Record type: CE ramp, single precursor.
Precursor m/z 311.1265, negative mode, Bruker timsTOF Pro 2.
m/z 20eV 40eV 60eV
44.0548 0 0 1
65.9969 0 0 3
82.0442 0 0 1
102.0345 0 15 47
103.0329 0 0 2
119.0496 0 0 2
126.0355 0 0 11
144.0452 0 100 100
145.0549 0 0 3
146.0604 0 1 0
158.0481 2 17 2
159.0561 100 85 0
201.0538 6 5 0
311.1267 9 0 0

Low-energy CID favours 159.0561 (C9H7N2O-), whereas high-energy CID favours 144.0452 (C9H6NO-).
Question: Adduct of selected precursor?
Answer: [M-H]-
Question: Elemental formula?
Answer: C15H16N6O2
Question: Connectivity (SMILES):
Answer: CCn1cnnc1CNC(=O)Nc1cc(-c2ccccc2)on1
